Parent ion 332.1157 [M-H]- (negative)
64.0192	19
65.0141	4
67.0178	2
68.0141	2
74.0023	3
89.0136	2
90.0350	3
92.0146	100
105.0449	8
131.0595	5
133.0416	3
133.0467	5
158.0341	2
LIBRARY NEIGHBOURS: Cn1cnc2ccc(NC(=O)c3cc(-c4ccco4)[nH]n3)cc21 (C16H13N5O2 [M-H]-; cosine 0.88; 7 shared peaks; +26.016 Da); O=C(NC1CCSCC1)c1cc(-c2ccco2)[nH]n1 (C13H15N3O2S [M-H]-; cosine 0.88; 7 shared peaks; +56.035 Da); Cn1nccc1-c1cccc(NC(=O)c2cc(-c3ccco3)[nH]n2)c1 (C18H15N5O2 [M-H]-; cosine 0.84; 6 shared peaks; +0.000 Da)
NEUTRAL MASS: 333.1226
FORMULA: C18H15N5O2
SMILES: Cc1ccn(-c2cccc(NC(=O)c3cc(-c4ccco4)[nH]n3)c2)n1
NAME: 5-(furan-2-yl)-N-[3-(3-methyl-1H-pyrazol-1-yl)phenyl]-1H-pyrazole-3-carboxamide
INSTRUMENT: Bruker timsTOF Pro 2
COLLISION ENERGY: 60 eV
CCS: 188.4
